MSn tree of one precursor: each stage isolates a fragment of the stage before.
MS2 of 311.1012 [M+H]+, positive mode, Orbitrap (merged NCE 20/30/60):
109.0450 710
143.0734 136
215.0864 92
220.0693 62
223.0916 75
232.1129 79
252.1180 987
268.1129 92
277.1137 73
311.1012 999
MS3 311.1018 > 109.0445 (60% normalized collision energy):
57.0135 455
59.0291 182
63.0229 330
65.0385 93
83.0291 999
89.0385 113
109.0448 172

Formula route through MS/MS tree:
C18H16FN2S+ -(C11H10N2S)-> C7H6F+
Q: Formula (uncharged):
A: C18H15FN2S
Q: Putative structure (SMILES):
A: Fc1ccc(C2NC(=S)NC3=C2CCc2ccccc23)cc1
